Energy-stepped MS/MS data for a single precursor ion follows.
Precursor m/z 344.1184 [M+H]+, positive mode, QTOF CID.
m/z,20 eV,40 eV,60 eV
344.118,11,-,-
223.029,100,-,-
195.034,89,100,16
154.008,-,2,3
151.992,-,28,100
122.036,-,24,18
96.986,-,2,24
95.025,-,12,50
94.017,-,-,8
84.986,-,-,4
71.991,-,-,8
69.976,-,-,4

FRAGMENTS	195.034 C7H7N4OS+; 151.992 C5H2N3OS+; 96.986 C3HN2S+
FORMULA	C16H17N5O2S
SMILES	CCc1ccccc1NC(=O)CN(C)c1nnc(-c2ccon2)s1
